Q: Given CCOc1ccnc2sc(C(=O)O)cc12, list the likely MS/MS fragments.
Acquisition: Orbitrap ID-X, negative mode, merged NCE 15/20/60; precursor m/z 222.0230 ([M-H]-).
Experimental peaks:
90.0346:3 120.9990:4[C6H3NS-] 122.0069:2[C6H4NS-] 134.0069:5[C7H4NS-] 148.9940:2[C7H3NOS-] 150.0018:56[C7H4NOS-] 178.0330:100[C9H8NOS-] 222.0228:5[C10H8NO3S-]
